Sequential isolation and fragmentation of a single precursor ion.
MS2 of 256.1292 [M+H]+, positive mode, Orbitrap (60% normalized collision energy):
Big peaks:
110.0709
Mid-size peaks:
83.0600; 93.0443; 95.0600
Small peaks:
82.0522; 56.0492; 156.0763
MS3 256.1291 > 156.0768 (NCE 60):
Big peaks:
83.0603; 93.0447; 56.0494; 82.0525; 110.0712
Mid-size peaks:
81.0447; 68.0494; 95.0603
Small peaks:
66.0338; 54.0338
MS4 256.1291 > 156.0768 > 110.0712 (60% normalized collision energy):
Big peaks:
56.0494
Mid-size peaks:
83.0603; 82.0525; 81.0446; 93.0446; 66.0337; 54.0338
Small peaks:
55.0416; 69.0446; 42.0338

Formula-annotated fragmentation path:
C11H18N3O4+ -(C5H8O2)-> C6H10N3O2+ -(CH2O2)-> C5H8N3+
Q: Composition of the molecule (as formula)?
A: C11H17N3O4
Q: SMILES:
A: CC(C)(C)OC(=O)NC(Cc1cnc[nH]1)C(=O)O
Q: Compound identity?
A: Boc-His-OH
